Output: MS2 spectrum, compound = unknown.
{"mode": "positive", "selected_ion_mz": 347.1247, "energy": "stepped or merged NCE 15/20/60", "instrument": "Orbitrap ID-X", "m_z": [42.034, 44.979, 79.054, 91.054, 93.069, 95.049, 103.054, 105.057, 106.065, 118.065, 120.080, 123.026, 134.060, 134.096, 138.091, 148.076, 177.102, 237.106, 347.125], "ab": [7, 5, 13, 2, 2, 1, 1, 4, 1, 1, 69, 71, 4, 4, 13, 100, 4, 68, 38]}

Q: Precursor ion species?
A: [M+H]+
Q: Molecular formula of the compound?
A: C18H22N2OS2
Q: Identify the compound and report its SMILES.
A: CN(C)c1cccc(C(=O)N2CCSC(c3cccs3)CC2)c1
